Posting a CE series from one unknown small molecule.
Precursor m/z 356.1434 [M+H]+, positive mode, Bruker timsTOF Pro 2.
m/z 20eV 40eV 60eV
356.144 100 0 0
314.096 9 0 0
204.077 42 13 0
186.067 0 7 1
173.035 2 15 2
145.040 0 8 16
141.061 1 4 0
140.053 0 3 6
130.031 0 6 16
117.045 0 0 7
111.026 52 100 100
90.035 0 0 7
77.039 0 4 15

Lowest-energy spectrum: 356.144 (C19H22N3O2S+) on top. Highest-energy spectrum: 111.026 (C6H7S+) on top.
Which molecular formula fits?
C19H21N3O2S
Best-matching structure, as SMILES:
CC(c1cccs1)N(C)C(=O)c1nn(C(C)C)c(=O)c2ccccc12
